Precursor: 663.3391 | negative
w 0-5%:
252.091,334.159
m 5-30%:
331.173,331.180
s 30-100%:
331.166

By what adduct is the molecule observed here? [2M-H]-. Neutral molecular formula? C18H24N2O4. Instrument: Bruker timsTOF Pro 2. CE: 20 eV. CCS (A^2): 259.1.
